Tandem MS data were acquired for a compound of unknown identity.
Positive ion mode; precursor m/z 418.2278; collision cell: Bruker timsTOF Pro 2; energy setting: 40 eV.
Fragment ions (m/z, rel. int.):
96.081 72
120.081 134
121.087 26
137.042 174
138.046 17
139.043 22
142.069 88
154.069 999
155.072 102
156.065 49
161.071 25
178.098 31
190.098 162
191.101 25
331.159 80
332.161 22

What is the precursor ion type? [M+H]+. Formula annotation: C21H31N5O2S. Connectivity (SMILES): CC(C)(C)c1ncc(CNCC2CCn3ncc(C(=O)N4CCOCC4)c3C2)s1.
